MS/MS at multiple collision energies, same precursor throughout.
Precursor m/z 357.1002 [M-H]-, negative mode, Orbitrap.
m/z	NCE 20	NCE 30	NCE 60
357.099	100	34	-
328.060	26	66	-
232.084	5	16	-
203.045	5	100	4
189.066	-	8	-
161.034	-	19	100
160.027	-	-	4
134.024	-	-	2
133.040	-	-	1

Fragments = 328.060 C17H13ClN2O3-; 232.084 C12H12N2O3-; 203.045 C10H7N2O3-
Formula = C19H19ClN2O3
Smiles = CCOc1ccc2c(c1)C(NC(C)=O)C(=O)N2Cc1cccc(Cl)c1
Name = N-[1-(3-chlorobenzyl)-5-ethoxy-2-oxo-2,3-dihydro-1H-indol-3-yl]acetamide
